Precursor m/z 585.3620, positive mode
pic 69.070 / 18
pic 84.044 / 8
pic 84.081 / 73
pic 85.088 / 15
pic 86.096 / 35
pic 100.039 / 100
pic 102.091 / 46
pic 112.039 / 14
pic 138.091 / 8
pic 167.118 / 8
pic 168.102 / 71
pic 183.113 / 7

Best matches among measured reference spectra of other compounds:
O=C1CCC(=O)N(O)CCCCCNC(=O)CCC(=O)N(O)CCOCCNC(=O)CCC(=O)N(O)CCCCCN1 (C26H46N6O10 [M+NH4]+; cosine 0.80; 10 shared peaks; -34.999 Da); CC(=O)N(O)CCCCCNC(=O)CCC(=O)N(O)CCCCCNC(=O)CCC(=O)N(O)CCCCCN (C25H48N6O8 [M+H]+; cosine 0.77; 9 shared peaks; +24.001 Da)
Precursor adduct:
[M+H]+
MONOISOTOPIC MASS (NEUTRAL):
584.3534
Formula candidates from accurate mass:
C37H54Cl2O (-0.8 ppm), C28H52N6O3S2 (+0.8 ppm), C27H48N6O8 (+2.3 ppm), C29H52ClF3N2O4 (-3.5 ppm), C28H55ClFN2O5P (+4.5 ppm); 110 CHNOPSFCl formulas within 5 ppm
What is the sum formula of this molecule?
C27H48N6O8
Index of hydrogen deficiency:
7
State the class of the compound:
Macrolactams
Substance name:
dehydroxynocardamine
Molecular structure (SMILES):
O=C1CCC(=O)NCCCCCN(O)C(=O)CCC(=O)NCCCCCN(O)C(=O)CCC(=O)NCCCCCN1
From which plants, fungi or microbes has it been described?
Streptomyces lividans
MS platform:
Orbitrap ID-X
CE:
60% (normalized)
